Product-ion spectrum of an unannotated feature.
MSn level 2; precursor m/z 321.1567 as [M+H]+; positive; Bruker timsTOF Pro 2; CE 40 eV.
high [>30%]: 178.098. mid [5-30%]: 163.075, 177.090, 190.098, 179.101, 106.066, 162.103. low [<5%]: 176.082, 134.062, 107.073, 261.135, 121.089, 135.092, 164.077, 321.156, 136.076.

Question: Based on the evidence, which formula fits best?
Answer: C15H20N4O4
Question: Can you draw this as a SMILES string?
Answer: COC(=O)C(C)NC(=O)COc1nn(C)c2nc(C)cc(C)c12
Question: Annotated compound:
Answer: methyl (2S)-2-[2-({1,4,6-trimethyl-1H-pyrazolo[3,4-b]pyridin-3-yl}oxy)acetamido]propanoate
